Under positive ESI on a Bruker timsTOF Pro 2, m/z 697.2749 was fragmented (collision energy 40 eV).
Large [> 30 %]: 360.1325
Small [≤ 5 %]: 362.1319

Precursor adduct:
[2M+Na]+
Neutral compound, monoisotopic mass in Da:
337.1426
Predicted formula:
C19H19N3O3
Label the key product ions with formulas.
360.1325 C19H19N3NaO3+
